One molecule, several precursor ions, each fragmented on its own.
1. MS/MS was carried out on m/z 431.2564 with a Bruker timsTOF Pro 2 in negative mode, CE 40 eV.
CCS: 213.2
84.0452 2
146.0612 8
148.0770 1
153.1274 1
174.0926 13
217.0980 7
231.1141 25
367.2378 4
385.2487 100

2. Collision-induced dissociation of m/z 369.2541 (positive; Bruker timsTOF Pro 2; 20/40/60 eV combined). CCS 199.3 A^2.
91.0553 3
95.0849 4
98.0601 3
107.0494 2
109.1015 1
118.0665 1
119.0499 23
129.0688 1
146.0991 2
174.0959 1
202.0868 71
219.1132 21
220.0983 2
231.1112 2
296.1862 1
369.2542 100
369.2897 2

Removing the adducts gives 386.2582 from 431.2564 as [M+HCOO]-, 386.2574 from 369.2541 as [M+H-H2O]+.
Formula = C23H34N2O3
Fragments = from the [M+H-H2O]+ precursor, 219.1132 C12H15N2O2+, 202.0868 C12H12NO2+, 119.0499 C8H7O+, 95.0849 C7H11+
Smiles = CC(C)(C)C1CCC(O)(CNC(=O)c2cccc(CN3CCCC3=O)c2)CC1
